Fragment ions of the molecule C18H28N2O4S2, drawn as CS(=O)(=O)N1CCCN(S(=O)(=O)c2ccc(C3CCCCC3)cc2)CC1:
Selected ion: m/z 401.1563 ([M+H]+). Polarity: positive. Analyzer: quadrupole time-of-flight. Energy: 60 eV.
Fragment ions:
187.1241 (3), 159.1178 (11, C12H15+), 144.0933 (3, C11H12+), 131.0860 (14, C10H11+), 130.0777 (3, C10H10+), 129.0703 (6, C10H9+), 117.0703 (26, C9H9+), 115.0546 (8, C9H7+), 105.0703 (19, C8H9+), 99.0920 (3, C5H11N2+), 98.0842 (13, C5H10N2+), 91.0543 (100, C7H7+), 81.0701 (7, C6H9+), 79.0544 (7, C6H7+), 77.0389 (5, C6H5+), 70.0649 (3, C4H8N+)
